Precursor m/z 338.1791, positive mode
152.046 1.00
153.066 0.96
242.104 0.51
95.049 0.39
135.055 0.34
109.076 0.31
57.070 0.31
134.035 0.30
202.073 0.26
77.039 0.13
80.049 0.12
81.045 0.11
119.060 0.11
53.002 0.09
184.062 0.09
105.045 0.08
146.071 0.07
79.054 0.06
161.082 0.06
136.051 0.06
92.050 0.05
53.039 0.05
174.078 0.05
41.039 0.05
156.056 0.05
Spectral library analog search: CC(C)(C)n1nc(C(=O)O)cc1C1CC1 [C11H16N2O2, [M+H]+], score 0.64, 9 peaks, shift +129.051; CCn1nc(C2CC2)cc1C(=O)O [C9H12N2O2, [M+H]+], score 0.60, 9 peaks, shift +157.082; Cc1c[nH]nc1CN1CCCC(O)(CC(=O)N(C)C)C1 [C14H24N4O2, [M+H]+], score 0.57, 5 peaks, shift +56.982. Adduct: [M+H]+. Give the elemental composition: C16H21F2N5O. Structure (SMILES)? Cc1[nH]nc(C(F)F)c1NC(=O)c1cc(C2CC2)n(C(C)(C)C)n1. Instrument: Orbitrap ID-X. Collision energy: 60% (normalized).
